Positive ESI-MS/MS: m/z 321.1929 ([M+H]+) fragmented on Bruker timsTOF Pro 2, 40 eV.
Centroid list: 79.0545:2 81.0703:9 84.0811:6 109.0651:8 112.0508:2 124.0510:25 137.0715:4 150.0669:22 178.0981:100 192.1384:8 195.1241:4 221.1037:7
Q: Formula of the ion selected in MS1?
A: C16H25N4O3+
Q: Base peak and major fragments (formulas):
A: 192.1384 C12H18NO+, 178.0981 C9H12N3O+, 150.0669 C7H8N3O+, 124.0510 C5H6N3O+, 81.0703 C6H9+
Q: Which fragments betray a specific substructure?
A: 84.0811 = tetrahydropyridinium (piperidine type)
Q: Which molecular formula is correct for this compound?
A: C16H24N4O3
Q: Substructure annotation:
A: amide; alcohol; aniline nitrogen; piperidine
Q: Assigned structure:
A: O=C(CC1(O)CCCC1)NC1CCCN(c2ncc[nH]c2=O)C1
Q: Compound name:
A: 2-(1-hydroxycyclopentyl)-N-[1-(3-oxo-3,4-dihydropyrazin-2-yl)piperidin-3-yl]acetamide
